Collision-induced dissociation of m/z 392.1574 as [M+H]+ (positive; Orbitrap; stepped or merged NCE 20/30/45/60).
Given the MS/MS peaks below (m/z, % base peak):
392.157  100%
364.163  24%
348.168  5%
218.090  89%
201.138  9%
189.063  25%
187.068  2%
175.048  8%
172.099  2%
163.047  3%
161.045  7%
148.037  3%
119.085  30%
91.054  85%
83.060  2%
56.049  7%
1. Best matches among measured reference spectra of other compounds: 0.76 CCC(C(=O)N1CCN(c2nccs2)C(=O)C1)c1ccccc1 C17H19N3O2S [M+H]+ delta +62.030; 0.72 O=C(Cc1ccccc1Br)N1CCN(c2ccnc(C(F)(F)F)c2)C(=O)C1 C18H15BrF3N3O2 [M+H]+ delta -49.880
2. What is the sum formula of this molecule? C20H20F3N3O2
3. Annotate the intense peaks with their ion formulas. 364.163 C19H21F3N3O+, 218.090 C9H11F3N3+, 201.138 C13H17N2+, 189.063 C8H8F3N2+, 175.048 C7H6F3N2+, 119.085 C9H11+, 91.054 C7H7+, 56.049 C3H6N+
4. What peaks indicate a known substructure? 91.054 = benzyl/tropylium
5. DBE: 11
6. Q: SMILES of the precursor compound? CCC(C(=O)N1CCN(c2ccnc(C(F)(F)F)c2)C(=O)C1)c1ccccc1
